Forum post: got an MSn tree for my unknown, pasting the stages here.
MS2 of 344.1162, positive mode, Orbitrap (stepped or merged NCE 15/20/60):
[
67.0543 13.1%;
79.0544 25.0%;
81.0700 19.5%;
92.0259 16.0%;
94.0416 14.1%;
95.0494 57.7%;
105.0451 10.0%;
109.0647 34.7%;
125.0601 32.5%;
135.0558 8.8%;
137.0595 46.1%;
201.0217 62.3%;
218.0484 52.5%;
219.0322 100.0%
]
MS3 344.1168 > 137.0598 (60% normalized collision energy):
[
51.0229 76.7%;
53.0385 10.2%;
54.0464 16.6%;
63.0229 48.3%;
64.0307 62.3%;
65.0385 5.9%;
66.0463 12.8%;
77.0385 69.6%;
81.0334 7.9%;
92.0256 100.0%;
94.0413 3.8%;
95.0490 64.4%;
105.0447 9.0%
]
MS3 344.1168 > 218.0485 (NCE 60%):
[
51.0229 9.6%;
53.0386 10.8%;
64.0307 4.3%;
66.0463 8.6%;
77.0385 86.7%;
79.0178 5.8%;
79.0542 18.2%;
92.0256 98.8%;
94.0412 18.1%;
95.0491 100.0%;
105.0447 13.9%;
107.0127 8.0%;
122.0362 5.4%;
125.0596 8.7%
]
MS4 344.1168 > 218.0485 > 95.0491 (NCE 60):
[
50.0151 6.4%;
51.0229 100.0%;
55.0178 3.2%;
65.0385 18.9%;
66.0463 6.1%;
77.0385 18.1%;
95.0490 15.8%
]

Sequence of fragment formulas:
C15H22NO6S+ -(C7H13NO4S)-> C8H9O2+
C15H22NO6S+ -(C7H10O2)-> C8H12NO4S+ -(C2H5NO3S)-> C6H7O+
ADDUCT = [M+H]+
FORMULA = C15H21NO6S
SMILES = COc1ccc(OC)c(S(=O)(=O)NC2(CC(=O)O)CCCC2)c1
